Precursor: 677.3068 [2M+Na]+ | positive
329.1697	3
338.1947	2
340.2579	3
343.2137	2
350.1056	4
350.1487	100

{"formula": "C18H21N3O3", "instrument": "Bruker timsTOF Pro 2", "collision_energy": "20 eV", "ccs": "262.1"}
